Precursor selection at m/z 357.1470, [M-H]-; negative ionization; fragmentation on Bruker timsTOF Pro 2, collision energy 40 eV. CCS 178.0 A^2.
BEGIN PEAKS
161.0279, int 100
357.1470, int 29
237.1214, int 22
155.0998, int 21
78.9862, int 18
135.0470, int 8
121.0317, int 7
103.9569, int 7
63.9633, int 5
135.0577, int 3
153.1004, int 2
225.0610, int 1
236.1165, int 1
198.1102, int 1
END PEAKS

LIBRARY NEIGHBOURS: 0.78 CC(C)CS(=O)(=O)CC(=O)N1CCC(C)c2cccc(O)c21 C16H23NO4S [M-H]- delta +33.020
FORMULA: C14H25F3N2O3S
FRAGMENTS: 161.0279 C6H9O3S-; 103.9569 C2O3S-; 78.9862 CH3O2S-; 63.9633 O2S-
SMILES: CC1(C)CN(CC(F)(F)F)CCN1C(=O)CS(=O)(=O)C(C)(C)C
NAME: 1-[2,2-dimethyl-4-(2,2,2-trifluoroethyl)piperazin-1-yl]-2-(2-methylpropane-2-sulfonyl)ethan-1-one
